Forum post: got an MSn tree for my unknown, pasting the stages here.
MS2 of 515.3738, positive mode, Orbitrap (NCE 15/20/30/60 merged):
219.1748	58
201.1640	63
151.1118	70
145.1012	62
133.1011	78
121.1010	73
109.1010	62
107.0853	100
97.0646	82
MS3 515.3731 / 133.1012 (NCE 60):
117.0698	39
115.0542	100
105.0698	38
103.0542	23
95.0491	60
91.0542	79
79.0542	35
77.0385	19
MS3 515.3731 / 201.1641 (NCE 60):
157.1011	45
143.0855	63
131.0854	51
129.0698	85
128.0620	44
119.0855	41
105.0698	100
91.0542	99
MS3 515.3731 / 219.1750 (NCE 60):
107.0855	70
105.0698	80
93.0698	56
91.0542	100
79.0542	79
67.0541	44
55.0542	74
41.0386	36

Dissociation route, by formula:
C32H51O5+, minus C22H38O5 gives C10H13+
C32H51O5+, minus C17H30O5 gives C15H21+
C32H51O5+, minus C17H28O4 gives C15H23O+
Which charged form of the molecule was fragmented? [M+H]+
Molecular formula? C32H50O5
Class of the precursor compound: Triterpenoids
Predicted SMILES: CC(=O)OC(CC(C)C1=C2CC(O)C3C4(C)CCC(=O)C(C)(C)C4CCC3(C)C2(C)CC1)C1OC1(C)C
Substance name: Alisol B 23-acetate
Which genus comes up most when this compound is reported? Alisma
